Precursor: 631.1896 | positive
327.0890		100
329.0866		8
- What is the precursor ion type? [2M+Na]+
- Anyone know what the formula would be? C14H16N4O2S
- Instrument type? Bruker timsTOF Pro 2
- Collision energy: 20 eV
- CCS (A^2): 252.7
